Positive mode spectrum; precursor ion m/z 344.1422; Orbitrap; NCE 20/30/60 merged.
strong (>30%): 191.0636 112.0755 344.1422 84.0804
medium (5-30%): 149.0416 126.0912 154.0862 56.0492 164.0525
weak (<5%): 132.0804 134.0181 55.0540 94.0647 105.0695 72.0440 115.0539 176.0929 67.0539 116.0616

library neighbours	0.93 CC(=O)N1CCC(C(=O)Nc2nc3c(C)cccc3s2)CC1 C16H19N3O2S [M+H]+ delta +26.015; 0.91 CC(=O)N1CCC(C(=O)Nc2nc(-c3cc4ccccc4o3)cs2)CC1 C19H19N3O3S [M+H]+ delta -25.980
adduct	[M+H]+
neutral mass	343.1354
candidate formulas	C10H17N9O5 (-1.0 ppm), C18H21N3O2S (-1.5 ppm), C13H24F3N3S2 (-4.2 ppm), C12H26ClN3O4S (+4.9 ppm); 30 CHNOPSFCl formulas within 5 ppm
formula	C18H21N3O2S
fragments	191.0636 C10H11N2S+, 112.0755 C6H10NO+, 84.0804 C5H10N+
smiles	C1CN(C(C)=O)CCC1C(=O)Nc1nc(-c2ccccc2C)cs1
